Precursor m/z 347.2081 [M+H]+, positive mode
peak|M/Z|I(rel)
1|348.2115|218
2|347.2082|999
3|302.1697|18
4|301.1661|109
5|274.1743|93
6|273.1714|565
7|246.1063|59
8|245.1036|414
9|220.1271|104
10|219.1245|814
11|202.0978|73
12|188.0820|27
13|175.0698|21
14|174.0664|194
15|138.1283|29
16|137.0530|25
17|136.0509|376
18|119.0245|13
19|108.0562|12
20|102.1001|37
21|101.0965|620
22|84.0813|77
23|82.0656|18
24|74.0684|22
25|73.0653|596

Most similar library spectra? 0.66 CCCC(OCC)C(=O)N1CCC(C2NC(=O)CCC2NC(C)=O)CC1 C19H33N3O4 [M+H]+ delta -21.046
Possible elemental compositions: C18H26N4O3 (+1.0 ppm), C15H30ClF3N2O (+2.7 ppm), C18H26F4N2 (-6.9 ppm); 27 CHNOPSFCl formulas within 10 ppm
Top-ranked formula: C18H26N4O3
Which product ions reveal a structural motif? 84.0813 = tetrahydropyridinium (piperidine type)
Functional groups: amide; pyridine; piperidine; imidazole
Predicted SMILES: CCOC(C(=O)N1CCC(n2c(=O)[nH]c3cccnc32)CC1)C(C)C
Which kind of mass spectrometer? Bruker timsTOF Pro 2
Collision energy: 20/40/60 eV combined
CCS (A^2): 183.9
